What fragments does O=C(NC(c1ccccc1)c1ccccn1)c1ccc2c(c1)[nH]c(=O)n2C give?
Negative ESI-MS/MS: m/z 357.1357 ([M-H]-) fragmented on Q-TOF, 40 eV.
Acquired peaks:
    132.0332:9 C7H4N2O-
    146.0486:100 C8H6N2O-
    147.0560:34 C8H7N2O-
    172.0513:7 C9H6N3O-
    175.0530:2 C9H7N2O2-
    278.0928:2 C16H12N3O2-
    339.1252:6 C21H15N4O-
    342.1111:5 C20H14N4O2-
    357.1354:35 C21H17N4O2-
